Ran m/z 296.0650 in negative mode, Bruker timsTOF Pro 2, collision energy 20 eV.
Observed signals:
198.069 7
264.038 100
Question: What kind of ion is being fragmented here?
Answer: [M-H]-
Question: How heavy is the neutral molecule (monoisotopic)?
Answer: 297.0725
Question: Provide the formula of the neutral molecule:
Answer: C13H10F3N3O2
Question: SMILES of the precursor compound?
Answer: COc1ncccc1C(=O)Nc1cc(C(F)(F)F)ccn1
